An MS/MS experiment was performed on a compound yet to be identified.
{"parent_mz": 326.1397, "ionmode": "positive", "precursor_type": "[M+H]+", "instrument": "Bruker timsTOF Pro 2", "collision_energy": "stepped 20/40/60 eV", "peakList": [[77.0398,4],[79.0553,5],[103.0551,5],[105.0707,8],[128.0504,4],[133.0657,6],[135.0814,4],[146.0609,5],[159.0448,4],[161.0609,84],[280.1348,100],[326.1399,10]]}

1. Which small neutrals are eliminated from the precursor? CH2O2 (formic acid (or H2O + CO)) to 280.1348
2. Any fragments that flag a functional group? 77.0398 = phenyl
3. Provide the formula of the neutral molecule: C19H19NO4
4. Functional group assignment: carboxylic acid; amide; benzene ring
5. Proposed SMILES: CC1Cc2cc(C(=O)Nc3cccc(C(C)C(=O)O)c3)ccc2O1
6. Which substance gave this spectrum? 2-[3-(2-methyl-2,3-dihydro-1-benzofuran-5-amido)phenyl]propanoic acid
